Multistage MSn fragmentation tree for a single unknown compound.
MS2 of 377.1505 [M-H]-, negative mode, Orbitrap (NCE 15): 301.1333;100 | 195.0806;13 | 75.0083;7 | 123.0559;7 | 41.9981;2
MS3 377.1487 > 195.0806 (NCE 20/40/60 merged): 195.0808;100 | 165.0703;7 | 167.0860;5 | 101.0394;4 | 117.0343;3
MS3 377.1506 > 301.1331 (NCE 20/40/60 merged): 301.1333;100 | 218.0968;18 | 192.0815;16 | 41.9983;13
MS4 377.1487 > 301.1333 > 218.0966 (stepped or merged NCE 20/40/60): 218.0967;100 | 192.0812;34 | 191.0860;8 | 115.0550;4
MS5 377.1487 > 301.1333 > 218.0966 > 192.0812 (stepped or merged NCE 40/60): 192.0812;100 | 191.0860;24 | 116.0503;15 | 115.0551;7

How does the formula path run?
C22H21N2O4- -(C8H10N2O3)-> C14H11O-
C22H21N2O4- -(C2H4O3)-> C20H17N2O-
Formula	C22H22N2O4
Smiles	COC(c1ccccc1)(c1ccccc1)C(Oc1nc(C)cc(C)n1)C(=O)O
Name	Ambrisentan
